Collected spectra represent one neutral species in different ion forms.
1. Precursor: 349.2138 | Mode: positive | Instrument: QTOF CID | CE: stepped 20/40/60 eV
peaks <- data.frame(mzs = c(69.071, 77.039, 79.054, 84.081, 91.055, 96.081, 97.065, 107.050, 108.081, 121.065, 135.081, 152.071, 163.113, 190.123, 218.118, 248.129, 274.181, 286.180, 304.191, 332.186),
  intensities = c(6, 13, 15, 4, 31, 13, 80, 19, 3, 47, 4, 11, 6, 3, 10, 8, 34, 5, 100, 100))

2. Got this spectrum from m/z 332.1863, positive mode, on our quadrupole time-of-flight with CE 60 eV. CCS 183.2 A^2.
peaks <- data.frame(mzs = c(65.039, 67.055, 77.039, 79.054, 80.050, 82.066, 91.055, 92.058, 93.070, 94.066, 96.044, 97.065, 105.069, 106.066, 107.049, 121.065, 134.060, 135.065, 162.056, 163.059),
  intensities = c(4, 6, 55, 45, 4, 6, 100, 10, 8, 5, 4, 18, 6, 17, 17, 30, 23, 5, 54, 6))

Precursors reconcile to 348.2065 from 349.2138 as [M+H]+; 348.2056 from 332.1863 as [M+H-NH3]+.
Deduce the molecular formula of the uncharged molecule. C19H28N2O4
Main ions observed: from the [M+H]+ precursor, 332.186 C19H26NO4+, 304.191 C18H26NO3+, 274.181 C17H24NO2+, 121.065 C8H9O+, 97.065 C6H9O+
Translate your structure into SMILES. CCC(C)c1ccccc1OCC(=O)NCC1(C(N)=O)CCOCC1
